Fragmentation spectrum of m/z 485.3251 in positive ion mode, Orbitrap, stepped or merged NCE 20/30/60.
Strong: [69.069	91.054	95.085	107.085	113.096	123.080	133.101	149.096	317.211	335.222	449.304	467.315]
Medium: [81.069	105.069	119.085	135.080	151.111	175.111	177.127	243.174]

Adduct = [M+H-2H2O]+
Neutral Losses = H2O (water) to 467.315, H4O2 (two waters) to 449.304
Formula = C30H48O7
Name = Cucurbitacin IIb
Smiles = CC(C)(O)CCC(=O)C(C)(O)C1C(O)CC2(C)C3CC=C4C(CC(O)C(O)C4(C)C)C3(C)C(=O)CC12C
